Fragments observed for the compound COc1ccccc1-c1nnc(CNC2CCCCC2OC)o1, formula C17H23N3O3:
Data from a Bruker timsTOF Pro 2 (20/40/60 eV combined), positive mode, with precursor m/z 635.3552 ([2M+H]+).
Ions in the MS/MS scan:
m/z       I(rel)    Annotation
81.071    11        C6H9+
110.097   18        C7H12N+
113.097   4         C7H13O+
142.123   94        C8H16NO+
177.067   43        C9H9N2O2+
286.154   3         C16H20N3O2+
318.182   100       C17H24N3O3+
Collision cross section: 245.7
